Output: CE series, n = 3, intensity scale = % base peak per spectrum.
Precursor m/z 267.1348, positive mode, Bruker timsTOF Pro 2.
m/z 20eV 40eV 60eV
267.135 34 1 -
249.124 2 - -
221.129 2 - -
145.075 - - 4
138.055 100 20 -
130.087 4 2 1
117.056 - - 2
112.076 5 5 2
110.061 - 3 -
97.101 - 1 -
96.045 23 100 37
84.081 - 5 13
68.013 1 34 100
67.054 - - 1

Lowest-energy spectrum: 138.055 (C7H8NO2+) on top. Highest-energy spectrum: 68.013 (C3H2NO+) on top.
adduct	[M+H]+
formula	C13H18N2O4
smiles	CCc1noc(C)c1C(=O)N1CCC(C(=O)O)CC1
name	1-(3-ethyl-5-methyl-1,2-oxazole-4-carbonyl)piperidine-4-carboxylic acid
